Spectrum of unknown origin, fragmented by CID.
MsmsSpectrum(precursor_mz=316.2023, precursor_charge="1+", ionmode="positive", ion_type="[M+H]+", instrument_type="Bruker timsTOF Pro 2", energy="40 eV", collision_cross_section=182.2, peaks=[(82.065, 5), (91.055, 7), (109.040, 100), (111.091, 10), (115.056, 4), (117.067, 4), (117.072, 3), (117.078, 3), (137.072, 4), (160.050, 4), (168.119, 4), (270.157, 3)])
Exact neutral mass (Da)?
315.1947
Assign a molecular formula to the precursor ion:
C18H26N3O2+
Formula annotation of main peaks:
111.091 C6H11N2+; 91.055 C7H7+; 82.065 C5H8N+
Give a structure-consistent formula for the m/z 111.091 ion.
C6H11N2+
What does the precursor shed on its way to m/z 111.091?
C12H15NO2
Molecular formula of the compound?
C18H25N3O2
What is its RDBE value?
8
What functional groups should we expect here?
amide, methoxy, tertiary amine, nitrile, benzene ring
Canonical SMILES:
COCC1CCCCN(CCC(=O)Nc2ccccc2C#N)C1
Identity:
N-(2-cyanophenyl)-3-[3-(methoxymethyl)azepan-1-yl]propanamide
